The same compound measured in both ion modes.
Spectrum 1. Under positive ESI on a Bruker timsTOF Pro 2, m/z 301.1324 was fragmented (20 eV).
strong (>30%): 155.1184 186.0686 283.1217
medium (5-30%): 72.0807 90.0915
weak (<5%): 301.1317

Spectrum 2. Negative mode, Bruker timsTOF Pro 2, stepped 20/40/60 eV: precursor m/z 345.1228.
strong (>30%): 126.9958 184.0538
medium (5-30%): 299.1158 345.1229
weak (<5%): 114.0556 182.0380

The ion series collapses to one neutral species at 300.1251 from 301.1324 as [M+H]+, 300.1246 from 345.1228 as [M+HCOO]-.
Question: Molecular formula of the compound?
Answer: C14H21ClN2O3
Question: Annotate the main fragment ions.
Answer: from the [M+HCOO]- precursor, 299.1158 C14H20ClN2O3-, 184.0538 C9H11ClNO-, 126.9958 C6H4ClO-
Question: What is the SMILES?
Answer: Clc1cccc(OC(C)CNC(=O)NCC(C)(C)O)c1
